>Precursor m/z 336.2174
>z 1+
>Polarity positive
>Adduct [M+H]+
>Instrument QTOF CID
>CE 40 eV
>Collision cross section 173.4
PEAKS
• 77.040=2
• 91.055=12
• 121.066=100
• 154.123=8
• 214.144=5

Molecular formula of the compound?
C19H29NO4
Propose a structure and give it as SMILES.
c1ccc(OC)cc1COCC(O)CN1CCOC2CCCCC21
